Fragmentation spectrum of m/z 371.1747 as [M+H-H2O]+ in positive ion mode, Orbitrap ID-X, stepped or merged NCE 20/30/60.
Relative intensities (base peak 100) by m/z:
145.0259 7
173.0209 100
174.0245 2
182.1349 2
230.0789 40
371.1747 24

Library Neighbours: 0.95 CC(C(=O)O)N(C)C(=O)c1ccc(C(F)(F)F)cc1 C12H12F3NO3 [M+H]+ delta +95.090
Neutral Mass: 388.1781
Formula: C17H24BF3N2O4
Fragments: 230.0789 C11H11F3NO+; 173.0209 C8H4F3O+; 145.0259 C7H4F3+
Groups: amide, benzene ring, trifluoromethyl
Smiles: CC(C)CC(NC(=O)C(C)(C)NC(=O)c1ccccc1C(F)(F)F)B(O)O
